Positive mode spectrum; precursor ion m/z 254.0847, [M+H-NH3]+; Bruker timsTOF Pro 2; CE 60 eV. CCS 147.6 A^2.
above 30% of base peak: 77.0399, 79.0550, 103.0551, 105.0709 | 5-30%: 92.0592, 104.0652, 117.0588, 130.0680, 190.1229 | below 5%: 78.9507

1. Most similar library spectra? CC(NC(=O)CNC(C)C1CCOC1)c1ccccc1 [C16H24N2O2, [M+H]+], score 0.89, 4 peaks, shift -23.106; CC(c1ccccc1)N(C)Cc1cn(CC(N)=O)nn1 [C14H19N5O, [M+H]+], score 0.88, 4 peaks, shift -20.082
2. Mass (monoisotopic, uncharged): 270.1038
3. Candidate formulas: C12H18N2O3S (+0.6 ppm), C20H14O (-1.8 ppm), C9H19FN2O4S (-3.6 ppm), C17H15FO2 (-6.1 ppm), C12H21ClF2S (+7.1 ppm); 29 CHNOPSFCl formulas within 10 ppm
4. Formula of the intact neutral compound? C12H18N2O3S
5. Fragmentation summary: 105.0709 C8H9+, 103.0551 C8H7+, 79.0550 C6H7+, 77.0399 C6H5+
6. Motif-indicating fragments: 77.0399 = phenyl
7. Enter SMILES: NCc1ccccc1CS(=O)(=O)N1CCOCC1
